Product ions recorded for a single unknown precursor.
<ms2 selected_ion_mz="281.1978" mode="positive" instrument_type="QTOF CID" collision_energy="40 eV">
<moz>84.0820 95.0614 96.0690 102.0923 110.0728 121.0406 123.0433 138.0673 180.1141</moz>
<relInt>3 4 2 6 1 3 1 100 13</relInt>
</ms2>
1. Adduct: [M+H]+
2. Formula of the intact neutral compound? C14H24N4O2
3. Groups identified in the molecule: alcohol, urea, pyrrolidine, pyrazole
4. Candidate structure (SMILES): Cc1nn(C(C)C)c(C)c1NC(=O)N1CCCC1CO
